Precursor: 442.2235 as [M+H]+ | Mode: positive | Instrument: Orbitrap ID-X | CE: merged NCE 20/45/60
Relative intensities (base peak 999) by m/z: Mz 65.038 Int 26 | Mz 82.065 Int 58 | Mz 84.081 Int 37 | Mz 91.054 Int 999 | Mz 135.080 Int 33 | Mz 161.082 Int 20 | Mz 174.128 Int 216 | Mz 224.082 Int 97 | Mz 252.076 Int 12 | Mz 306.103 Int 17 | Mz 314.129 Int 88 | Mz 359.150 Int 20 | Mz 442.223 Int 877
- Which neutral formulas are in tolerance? C26H27N5O2 (-0.6 ppm), C21H27F4N5O (+2.4 ppm), C24H26F3N5 (+5.0 ppm); 53 CHNOPSFCl formulas within 5 ppm
- What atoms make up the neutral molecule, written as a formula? C26H27N5O2
- Which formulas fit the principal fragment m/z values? 224.082 C13H10N3O+; 174.128 C12H16N+; 91.054 C7H7+; 84.081 C5H10N+; 82.065 C5H8N+
- What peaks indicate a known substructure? 91.054 = benzyl/tropylium, 84.081 = tetrahydropyridinium (piperidine type)
- How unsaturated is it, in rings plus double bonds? 16
- Substructure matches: amide; tertiary amine; benzene ring; pyridine; piperidine; imidazole
- Which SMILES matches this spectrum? C1CN(Cc2ccccc2)CCC1NC(=O)Cn1c(=O)n(-c2ccccc2)c2ncccc21
- Name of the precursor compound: N-(1-BENZYLPIPERIDIN-4-YL)-2-{2-OXO-3-PHENYL-1H,2H,3H-IMIDAZO[4,5-B]PYRIDIN-1-YL}ACETAMIDE
